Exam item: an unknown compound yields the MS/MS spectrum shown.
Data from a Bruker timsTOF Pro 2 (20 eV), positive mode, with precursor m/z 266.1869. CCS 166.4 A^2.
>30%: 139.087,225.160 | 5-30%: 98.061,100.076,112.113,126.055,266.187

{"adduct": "[M+H]+", "precursor_ion": "C14H24N3O2+", "formula": "C14H23N3O2", "rdbe": "5", "smiles": "Cc1noc(C)c1N(C)CC(=O)N1CCCCC1C"}
